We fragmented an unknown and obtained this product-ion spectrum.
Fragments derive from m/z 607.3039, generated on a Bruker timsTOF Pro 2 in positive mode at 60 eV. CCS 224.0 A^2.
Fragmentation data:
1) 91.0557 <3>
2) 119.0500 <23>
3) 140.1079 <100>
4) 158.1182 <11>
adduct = [2M+H]+
formula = C17H21NO4
groups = carboxylic acid, amide, benzene ring, piperidine
smiles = O=C(O)CCC1CCCCN1C(=O)C1COc2ccccc21
